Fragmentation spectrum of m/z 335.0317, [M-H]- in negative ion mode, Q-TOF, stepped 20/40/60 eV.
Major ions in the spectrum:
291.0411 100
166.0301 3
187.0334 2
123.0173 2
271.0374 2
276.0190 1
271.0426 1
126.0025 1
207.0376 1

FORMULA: C12H11F3N2O4S
FRAGMENTS: 291.0411 C11H10F3N2O2S-
SMILES: O=C(O)c1ccc(C(=O)NC2CCN(CC(F)(F)F)C2=O)s1
